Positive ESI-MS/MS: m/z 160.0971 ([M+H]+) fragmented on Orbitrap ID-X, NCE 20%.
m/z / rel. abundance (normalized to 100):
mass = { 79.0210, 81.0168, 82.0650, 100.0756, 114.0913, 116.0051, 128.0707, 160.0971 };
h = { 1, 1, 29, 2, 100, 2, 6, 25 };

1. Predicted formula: C7H13NO3
2. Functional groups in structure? carboxylic acid, methoxy, tertiary amine, pyrrolidine
3. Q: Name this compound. (2S,4S)-4-Methoxy-1-methylpyrrolidine-2-carboxylic acid
4. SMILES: COC1CC(C(=O)O)N(C)C1
5. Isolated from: Petiveria alliacea
